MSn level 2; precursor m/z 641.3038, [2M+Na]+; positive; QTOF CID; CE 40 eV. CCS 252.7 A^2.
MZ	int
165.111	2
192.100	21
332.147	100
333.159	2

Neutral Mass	309.1576
Precursor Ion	C32H46N2NaO10+
Formula	C16H23NO5
Groups	carboxylic acid, amide, furan
Smiles	CCOC1CC(NC(=O)c2ccoc2CC)(C(=O)O)C1(C)C
